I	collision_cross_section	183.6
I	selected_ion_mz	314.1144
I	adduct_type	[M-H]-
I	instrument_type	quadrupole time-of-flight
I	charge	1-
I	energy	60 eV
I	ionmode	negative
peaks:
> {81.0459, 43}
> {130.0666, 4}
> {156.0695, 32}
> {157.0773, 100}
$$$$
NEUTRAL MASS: 315.1219
CANDIDATE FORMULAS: C16H17N3O4 (-0.7 ppm), C9H17N9O2S (-2.9 ppm), C14H22NO5P (-6.0 ppm), C14H16F3N3O2 (+7.0 ppm), C16H17F4NO (-9.4 ppm); 44 CHNOPSFCl formulas within 10 ppm
FORMULA: C16H17N3O4
GROUPS: carboxylic acid; amide; benzene ring; morpholine; pyrazole
SMILES: Cc1cnn(-c2ccc(C(=O)N3CCOCC3C(=O)O)cc2)c1
NAME: 4-[4-(4-methyl-1H-pyrazol-1-yl)benzoyl]morpholine-3-carboxylic acid
